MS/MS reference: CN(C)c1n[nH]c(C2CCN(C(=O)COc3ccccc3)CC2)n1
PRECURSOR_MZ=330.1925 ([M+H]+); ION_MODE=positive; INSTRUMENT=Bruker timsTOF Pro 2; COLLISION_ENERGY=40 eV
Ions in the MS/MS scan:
+++ (>30%) | 194.140 [C9H16N5+] 165.114 [C8H13N4+] 139.098 [C6H11N4+]
++ (5-30%) | 236.151 [C11H18N5O+] 208.156 [C10H18N5+] 196.156 [C9H18N5+] 179.129 [C9H15N4+] 166.122 [C10H16NO+] 126.090 [C7H12NO+] 107.049 [C7H7O+] 96.081 [C6H10N+] 77.039 [C6H5+]
